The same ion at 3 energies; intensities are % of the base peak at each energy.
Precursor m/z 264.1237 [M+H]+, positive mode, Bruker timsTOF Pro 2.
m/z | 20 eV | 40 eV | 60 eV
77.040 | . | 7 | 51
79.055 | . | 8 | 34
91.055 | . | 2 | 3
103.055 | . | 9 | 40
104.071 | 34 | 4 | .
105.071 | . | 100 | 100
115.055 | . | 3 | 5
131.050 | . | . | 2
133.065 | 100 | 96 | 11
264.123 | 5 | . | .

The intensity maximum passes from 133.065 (C9H9O+) at low energy to 105.071 (C8H9+) at high energy.
{"formula": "C14H17NO4", "smiles": "CCN(CC(=O)O)C(=O)C1CCOc2ccccc21"}
